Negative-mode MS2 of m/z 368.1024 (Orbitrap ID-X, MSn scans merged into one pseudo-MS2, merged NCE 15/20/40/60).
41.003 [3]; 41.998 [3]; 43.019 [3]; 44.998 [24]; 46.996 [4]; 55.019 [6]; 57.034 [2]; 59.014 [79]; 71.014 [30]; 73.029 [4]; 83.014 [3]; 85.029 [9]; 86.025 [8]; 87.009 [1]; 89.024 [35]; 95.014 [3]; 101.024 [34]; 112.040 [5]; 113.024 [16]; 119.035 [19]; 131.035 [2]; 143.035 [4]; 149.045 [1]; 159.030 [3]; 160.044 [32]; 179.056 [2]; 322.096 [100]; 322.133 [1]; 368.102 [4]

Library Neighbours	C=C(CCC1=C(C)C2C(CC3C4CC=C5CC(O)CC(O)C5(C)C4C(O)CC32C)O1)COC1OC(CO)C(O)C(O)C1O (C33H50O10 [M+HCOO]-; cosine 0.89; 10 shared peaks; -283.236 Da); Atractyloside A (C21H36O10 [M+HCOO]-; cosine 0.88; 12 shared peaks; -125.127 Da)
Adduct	[M+HCOO]-
Formula	C12H21NO7S
Smiles	CSC=CC(=O)NCCOC1OC(CO)C(O)C(O)C1O
Name	Entadamide-a-beta-d-glucopyranoside
Main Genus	Entada
